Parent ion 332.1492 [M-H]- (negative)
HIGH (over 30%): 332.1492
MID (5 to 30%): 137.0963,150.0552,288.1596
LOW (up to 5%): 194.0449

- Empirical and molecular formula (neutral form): C18H23NO5
- Precursor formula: C18H22NO5-
- What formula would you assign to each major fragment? 288.1596 C17H22NO3-; 194.0449 C9H8NO4-; 150.0552 C8H8NO2-; 137.0963 C9H13O-
- Identify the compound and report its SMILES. CC(=O)Oc1ccc(NC(=O)CCC2CCCCC2)c(C(=O)O)c1
- Which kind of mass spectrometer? Orbitrap ID-X
- Which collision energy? NCE 20
